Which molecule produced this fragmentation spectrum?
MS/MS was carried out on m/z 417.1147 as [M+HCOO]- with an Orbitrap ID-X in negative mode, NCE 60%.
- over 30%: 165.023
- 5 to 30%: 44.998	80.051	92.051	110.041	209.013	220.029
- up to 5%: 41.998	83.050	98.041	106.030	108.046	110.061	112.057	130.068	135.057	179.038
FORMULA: C16H19ClF2N4O2
GROUPS: alcohol; urea; benzene ring; piperidine; imidazole; aryl chloride
SMILES: Cn1c(CNC(=O)N2CCC(F)(F)C(CO)C2)nc2cccc(Cl)c21
NAME: N-[(7-chloro-1-methyl-1H-1,3-benzodiazol-2-yl)methyl]-4,4-difluoro-3-(hydroxymethyl)piperidine-1-carboxamide
